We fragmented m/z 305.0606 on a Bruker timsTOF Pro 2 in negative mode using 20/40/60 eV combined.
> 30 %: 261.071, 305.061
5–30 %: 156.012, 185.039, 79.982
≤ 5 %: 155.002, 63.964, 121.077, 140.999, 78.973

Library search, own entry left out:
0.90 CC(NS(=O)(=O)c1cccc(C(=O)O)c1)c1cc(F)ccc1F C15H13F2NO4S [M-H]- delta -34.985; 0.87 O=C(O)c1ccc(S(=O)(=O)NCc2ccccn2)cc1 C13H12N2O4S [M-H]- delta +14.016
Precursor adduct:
[M-H]-
Formulas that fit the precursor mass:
C13H12FN4O2P (-1.0 ppm), C14H14N2O4S (+1.5 ppm), C11H18ClF3O2S (+3.5 ppm), C9H21Cl2N2O3P (+3.9 ppm); 71 CHNOPSFCl formulas within 10 ppm
So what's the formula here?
C14H14N2O4S
Losses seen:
CO2 (carbon dioxide) to 261.071
Elucidated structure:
CC(NS(=O)(=O)c1cccc(C(=O)O)c1)c1ccccn1
